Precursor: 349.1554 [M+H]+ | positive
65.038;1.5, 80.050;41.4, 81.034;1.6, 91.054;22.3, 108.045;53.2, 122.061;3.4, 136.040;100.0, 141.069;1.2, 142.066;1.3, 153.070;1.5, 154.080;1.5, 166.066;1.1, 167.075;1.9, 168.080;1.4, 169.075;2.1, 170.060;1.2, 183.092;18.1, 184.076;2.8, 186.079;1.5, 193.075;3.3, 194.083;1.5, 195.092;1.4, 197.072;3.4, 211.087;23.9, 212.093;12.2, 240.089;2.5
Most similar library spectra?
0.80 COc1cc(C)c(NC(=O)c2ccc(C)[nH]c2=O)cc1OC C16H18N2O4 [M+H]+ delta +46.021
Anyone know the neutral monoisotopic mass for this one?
348.1474
Top-ranked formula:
C21H20N2O3
Main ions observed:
136.040 C7H6NO2+; 108.045 C6H6NO+; 80.050 C5H6N+
Diagnostic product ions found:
91.054 = benzyl/tropylium
Report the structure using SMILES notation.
Cc1ccc(C(=O)Nc2ccc(OCc3ccccc3)cc2C)c(=O)[nH]1
Which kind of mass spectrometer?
Bruker timsTOF Pro 2
Energy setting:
60 eV
Collision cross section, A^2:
191.1
